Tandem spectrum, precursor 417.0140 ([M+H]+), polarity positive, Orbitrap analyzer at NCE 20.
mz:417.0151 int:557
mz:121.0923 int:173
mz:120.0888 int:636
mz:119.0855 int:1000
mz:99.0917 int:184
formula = C15H17IN2O2S
fragments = 99.0917 C5H11N2+
smiles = O=S(=O)(c1cccc2c(I)cccc12)N1CCCNCC1
name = ML-7
